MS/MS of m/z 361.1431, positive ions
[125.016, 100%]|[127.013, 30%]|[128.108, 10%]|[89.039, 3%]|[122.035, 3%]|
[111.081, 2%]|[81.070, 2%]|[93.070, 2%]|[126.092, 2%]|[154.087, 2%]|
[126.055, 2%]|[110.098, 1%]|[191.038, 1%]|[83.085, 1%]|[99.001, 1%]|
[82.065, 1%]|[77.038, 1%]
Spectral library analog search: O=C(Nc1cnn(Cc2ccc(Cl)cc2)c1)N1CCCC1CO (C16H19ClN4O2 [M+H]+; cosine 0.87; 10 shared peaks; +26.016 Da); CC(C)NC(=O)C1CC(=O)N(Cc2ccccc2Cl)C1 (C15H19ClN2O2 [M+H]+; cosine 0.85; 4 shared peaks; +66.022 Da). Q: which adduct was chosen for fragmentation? [M+H]+. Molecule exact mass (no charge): 360.1353. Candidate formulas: C11H20F4N6OS (+0.8 ppm), C18H21ClN4O2 (+1.4 ppm), C18H20F4O3 (+2.7 ppm), C17H22F2O6 (-7.3 ppm), C12H26Cl2N4O4 (+7.5 ppm); 92 CHNOPSFCl formulas within 10 ppm. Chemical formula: C18H21ClN4O2. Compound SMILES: c1cc(Cl)ccc1Cn1cc(NC(=O)N2CCC3(CCOC3)C2)cn1. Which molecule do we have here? N-{1-[(4-chlorophenyl)methyl]-1H-pyrazol-4-yl}-2-oxa-7-azaspiro[4.4]nonane-7-carboxamide. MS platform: Bruker timsTOF Pro 2. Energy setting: 40 eV. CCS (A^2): 197.8.
